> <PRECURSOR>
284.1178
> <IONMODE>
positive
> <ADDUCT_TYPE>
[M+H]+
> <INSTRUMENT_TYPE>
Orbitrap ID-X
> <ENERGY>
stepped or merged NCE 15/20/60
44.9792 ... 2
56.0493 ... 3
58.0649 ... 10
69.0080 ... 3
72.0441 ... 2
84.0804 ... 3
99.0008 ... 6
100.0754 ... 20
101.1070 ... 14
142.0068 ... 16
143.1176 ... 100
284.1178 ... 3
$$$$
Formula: C11H17N5O2S
Smiles: n1nc(NC(=O)N2CCCN(C(C)=O)CC2)sc1C
